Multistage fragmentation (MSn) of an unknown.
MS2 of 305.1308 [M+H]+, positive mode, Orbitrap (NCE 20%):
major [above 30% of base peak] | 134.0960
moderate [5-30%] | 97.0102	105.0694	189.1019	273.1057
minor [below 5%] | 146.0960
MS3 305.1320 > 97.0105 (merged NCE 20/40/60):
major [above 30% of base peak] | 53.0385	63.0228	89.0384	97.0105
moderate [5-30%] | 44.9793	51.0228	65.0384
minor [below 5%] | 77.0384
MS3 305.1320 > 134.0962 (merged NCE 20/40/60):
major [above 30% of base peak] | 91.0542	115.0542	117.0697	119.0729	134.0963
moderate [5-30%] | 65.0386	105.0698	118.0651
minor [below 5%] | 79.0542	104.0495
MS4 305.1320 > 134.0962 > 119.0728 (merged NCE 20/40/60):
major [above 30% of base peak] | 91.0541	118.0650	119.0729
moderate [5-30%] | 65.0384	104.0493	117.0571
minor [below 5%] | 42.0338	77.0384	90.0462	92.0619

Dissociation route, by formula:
C16H21N2O2S+ -(C11H16N2O2)-> C5H5S+
C16H21N2O2S+ -(C7H9NO2S)-> C9H12N+ -(CH3)-> C8H9N+
{"formula": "C16H20N2O2S", "smiles": "COC(CNC(=O)NCc1cccs1)c1ccccc1C"}
